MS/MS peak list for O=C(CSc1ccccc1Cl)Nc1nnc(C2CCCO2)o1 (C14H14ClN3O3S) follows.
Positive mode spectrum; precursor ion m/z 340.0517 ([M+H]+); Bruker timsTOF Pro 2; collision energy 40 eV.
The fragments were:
big peaks, > 30 %: 71.050 [C4H7O+],156.077 [C6H10N3O2+],156.988 [C7H6ClS+] | mid-size peaks, 5–30 %: 86.035 [C2H4N3O+],138.067
